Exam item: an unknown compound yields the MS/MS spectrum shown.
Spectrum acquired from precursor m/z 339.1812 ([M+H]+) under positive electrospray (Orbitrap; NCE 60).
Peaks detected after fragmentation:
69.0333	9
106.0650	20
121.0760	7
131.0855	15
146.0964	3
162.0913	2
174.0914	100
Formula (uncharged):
C19H22N4O2
Canonical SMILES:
O=C(NCc1ccc(N2CCCC2=O)cc1)C1CCn2cncc2C1
Library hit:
N-{[4-(2-oxopyrrolidin-1-yl)phenyl]methyl}-5H,6H,7H,8H-imidazo[1,5-a]pyridine-7-carboxamide
